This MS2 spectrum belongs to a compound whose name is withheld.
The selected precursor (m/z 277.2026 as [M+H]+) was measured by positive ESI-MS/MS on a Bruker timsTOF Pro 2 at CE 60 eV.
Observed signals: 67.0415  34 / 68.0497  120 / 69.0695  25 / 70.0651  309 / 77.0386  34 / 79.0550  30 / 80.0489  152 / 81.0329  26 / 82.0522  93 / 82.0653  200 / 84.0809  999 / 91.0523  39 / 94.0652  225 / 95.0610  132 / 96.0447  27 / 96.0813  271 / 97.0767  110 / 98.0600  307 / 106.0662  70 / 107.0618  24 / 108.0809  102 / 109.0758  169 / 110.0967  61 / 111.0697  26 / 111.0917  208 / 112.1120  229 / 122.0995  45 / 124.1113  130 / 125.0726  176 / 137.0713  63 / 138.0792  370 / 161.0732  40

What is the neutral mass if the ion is [M+H]+? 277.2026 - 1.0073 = 276.1953 Da.
The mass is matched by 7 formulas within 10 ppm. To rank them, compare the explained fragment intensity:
C15H24N4O +1.1 ppm, 98%
C8H21FN10 +6.7 ppm, 83%
C12H25FN4O2 -3.0 ppm, 71%
C8H21FN10 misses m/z 125.0726; C15H24N4O gets it as C6H9N2O+.
Final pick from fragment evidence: C15H24N4O, at +1.1 ppm, RDBE 6.
Peak-by-peak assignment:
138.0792 C7H10N2O+, loss of C8H15N2
112.1120 C7H14N+, loss of C8H11N3O
111.0917 C6H11N2+, loss of C9H14N2O
96.0813 C6H10N+, loss of C9H15N3O
94.0652 C6H8N+, loss of C9H17N3O
84.0809 C5H10N+, loss of C10H15N3O
70.0651 C4H8N+, loss of C11H17N3O; pyrrolinium (proline/pyrrolidine immonium)
Identified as CCc1cc(O)nc(CN(CC2CCCN2)C2CC2)n1 (molecular formula C15H24N4O).
